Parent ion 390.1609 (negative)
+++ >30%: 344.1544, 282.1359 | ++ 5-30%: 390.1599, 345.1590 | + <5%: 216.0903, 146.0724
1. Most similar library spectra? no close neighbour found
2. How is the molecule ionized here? [M+HCOO]-
3. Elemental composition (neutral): C17H23N5OS
4. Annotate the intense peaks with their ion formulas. 344.1544 C17H22N5OS-, 282.1359 C15H16N5O-, 216.0903 C10H10N5O-
5. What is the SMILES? CCSC1CCC(NC(=O)NCc2cccc(-n3cncn3)c2)C1
6. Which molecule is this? 3-[3-(ethylsulfanyl)cyclopentyl]-1-{[3-(1H-1,2,4-triazol-1-yl)phenyl]methyl}urea
7. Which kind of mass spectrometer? Bruker timsTOF Pro 2
8. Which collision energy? 20 eV
9. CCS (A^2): 194.2
